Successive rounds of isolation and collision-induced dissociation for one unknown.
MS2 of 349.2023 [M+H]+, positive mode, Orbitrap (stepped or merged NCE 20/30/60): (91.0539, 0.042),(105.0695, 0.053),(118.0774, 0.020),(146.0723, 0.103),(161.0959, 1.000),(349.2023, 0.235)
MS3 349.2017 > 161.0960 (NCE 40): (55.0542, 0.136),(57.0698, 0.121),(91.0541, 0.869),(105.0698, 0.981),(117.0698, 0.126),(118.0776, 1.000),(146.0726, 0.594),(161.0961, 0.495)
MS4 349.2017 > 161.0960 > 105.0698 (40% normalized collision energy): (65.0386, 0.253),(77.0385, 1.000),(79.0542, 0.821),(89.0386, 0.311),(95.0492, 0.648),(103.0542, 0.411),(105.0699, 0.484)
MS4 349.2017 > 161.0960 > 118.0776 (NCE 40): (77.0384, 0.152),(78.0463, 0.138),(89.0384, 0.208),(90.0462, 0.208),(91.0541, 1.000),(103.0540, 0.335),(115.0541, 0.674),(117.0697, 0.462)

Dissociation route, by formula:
C21H25N4O+ -(C10H12N4)-> C11H13O+ -(C3H4O)-> C8H9+
C21H25N4O+ -(C10H12N4)-> C11H13O+ -(C2H3O)-> C9H10+
Formula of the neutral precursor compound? C21H24N4O. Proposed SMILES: Cc1ccc(-c2nc(N)n(C(=O)c3ccc(C(C)(C)C)cc3)n2)cc1C. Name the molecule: 1-(4-tert-butylbenzoyl)-3-(3,4-dimethylphenyl)-1H-1,2,4-triazol-5-amine.
